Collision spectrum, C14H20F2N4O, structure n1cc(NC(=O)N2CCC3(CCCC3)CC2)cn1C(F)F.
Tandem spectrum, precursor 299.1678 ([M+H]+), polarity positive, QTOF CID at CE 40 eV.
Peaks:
ABUNDANT, over 30%:
81.0702 [C6H9+], 95.0862 [C7H11+], 123.1176 [C9H15+], 140.1442 [C9H18N+], 166.1234 [C10H16NO+]
LESS ABUNDANT, 5 to 30%:
67.0547 [C5H7+], 79.0545 [C6H7+], 86.0603 [C4H8NO+], 93.0706, 98.0607 [C5H8NO+], 109.1021 [C8H13+], 110.0976 [C7H12N+], 121.1019, 138.0921 [C8H12NO+], 138.1287 [C9H16N+]
LOW ABUNDANCE, up to 5%:
100.0763 [C5H10NO+], 132.0373 [C4H4F2N3+], 148.1121 [C10H14N+], 299.1669
Ion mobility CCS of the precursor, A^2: 173.1
